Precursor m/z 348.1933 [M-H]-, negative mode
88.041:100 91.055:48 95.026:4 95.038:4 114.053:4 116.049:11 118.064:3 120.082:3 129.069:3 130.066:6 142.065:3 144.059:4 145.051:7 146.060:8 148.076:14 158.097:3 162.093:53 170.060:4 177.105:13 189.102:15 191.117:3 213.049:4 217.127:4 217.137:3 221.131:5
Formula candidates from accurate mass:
C18H27N3O4 (+1.2 ppm), C13H27F4N3O3 (+4.9 ppm), C19H28FN3S (+5.1 ppm), C11H24FN9O3 (+5.6 ppm), C18H28ClN5 (-7.9 ppm); 28 CHNOPSFCl formulas within 10 ppm
So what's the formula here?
C18H27N3O4
For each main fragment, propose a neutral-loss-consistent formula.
162.093 C10H12NO-; 91.055 C7H7-; 88.041 C3H6NO2-
Which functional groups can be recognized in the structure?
carboxylic acid; amide; tertiary amine; benzene ring; morpholine
SMILES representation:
Cc1cccc(CNC(=O)CN2CCOC(CN(C)CC(=O)O)C2)c1
Instrument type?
Bruker timsTOF Pro 2
Collision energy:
60 eV
CCS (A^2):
181.3
